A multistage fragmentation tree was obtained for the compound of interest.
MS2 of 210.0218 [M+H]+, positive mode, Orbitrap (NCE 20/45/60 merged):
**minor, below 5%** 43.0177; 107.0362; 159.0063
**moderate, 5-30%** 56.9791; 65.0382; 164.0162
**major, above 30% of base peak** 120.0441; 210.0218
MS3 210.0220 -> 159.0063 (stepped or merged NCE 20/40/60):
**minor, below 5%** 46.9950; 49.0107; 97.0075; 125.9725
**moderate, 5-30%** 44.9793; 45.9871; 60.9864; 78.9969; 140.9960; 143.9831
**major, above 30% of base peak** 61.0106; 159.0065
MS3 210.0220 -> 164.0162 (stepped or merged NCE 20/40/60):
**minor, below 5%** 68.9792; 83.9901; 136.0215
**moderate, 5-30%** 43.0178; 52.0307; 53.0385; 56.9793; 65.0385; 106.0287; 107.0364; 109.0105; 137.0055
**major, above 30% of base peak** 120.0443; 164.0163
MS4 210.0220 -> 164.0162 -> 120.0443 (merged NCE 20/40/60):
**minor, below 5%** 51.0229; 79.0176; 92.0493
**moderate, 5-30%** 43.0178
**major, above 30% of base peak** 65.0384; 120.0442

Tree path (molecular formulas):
C9H8NO3S+ -(CH2O2)-> C8H6NOS+ -(CS)-> C7H6NO+
FORMULA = C9H7NO3S
SMILES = Cc1ccc(-c2nc(C(=O)O)cs2)o1
